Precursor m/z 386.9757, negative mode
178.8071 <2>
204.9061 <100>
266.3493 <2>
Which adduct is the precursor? [M-H]-. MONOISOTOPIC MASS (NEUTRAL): 387.9825. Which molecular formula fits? C14H14BrClN2O4. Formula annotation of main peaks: 204.9061 C6H3BrClO-. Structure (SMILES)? O=C1NC(=O)CCC1NC(=O)C(C)Oc1ccc(Cl)cc1Br. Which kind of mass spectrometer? Bruker timsTOF Pro 2. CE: 40 eV. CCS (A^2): 257.7.
